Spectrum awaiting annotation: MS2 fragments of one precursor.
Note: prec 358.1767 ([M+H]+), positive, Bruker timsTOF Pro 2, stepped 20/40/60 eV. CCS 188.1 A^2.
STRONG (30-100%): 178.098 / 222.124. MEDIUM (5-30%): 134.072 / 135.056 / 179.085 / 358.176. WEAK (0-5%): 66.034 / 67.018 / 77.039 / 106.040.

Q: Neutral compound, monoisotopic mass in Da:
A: 357.1689
Q: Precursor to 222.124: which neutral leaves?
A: C8H8O2
Q: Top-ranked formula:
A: C19H23N3O4
Q: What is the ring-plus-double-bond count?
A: 10
Q: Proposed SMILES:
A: c1cc(OC)cc2c1OCCN(C(=O)c1n[nH]c3c1CC(C)OC3C)C2
